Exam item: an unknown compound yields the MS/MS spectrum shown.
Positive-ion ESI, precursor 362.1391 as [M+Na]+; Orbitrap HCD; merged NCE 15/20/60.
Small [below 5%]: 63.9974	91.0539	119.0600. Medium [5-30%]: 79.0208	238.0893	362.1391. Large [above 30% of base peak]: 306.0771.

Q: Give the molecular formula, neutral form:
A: C17H25NO4S
Q: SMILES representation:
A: C=CC(C)C(NS(=O)(=O)c1ccc(C)cc1)C(=O)OC(C)(C)C
